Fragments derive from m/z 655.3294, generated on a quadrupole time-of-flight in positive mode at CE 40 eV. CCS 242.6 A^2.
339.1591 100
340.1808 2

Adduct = [2M+Na]+
Formula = C17H21FN4O
Fragments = 339.1591 C17H21FN4NaO+
